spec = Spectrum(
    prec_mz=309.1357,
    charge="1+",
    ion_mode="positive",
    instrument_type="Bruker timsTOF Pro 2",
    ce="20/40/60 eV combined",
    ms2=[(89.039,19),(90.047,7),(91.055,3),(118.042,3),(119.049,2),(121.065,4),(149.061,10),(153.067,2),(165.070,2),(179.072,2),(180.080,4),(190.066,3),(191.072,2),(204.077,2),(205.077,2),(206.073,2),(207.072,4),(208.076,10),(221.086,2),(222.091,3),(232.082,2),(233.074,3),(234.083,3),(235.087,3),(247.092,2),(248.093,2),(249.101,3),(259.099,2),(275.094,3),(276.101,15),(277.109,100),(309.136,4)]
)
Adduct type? [M+H]+. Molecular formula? C17H16N4O2. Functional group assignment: amide, methoxy, benzene ring. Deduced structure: COCc1cccc(C(=O)Nc2cccc(-c3nnc[nH]3)c2)c1.
